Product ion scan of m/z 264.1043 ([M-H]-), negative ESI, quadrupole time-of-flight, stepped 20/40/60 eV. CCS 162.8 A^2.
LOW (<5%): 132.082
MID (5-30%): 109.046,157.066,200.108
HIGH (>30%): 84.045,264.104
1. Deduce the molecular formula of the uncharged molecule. C14H16FNO3
2. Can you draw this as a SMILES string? C(=O)(NC(C)Cc1ccccc1F)C1(C(=O)O)CC1
3. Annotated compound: 1-{[1-(2-fluorophenyl)propan-2-yl]carbamoyl}cyclopropane-1-carboxylic acid
